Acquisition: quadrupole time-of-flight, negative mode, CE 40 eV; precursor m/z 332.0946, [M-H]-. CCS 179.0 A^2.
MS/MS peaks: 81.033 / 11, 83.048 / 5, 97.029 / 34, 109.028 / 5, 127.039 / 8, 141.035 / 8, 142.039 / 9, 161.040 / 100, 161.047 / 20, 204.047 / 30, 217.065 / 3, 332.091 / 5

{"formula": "C17H16FNO5", "name": "2-{3-[5-(4-fluorophenyl)furan-2-amido]oxolan-3-yl}acetic acid", "smiles": "O=C(O)CC1(NC(=O)c2ccc(-c3ccc(F)cc3)o2)CCOC1"}
